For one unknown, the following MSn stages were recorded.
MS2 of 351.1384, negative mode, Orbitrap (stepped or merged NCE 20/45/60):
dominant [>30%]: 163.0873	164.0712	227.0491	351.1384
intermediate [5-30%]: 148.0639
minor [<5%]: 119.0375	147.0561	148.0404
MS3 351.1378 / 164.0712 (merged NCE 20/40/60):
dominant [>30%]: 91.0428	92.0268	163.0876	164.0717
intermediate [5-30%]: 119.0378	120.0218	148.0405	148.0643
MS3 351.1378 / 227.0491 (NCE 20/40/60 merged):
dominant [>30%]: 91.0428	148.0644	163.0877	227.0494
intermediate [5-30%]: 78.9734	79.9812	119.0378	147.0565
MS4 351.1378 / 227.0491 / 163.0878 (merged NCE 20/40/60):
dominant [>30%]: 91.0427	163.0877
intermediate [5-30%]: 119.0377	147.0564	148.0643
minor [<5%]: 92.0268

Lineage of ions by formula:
C17H23N2O4S-, minus C8H12O gives C9H11N2O3S-
adduct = [M-H]-
formula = C17H24N2O4S
smiles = CN(C)C(=O)c1ccc(S(=O)(=O)NC(=O)C2C(C)(C)C2(C)C)cc1
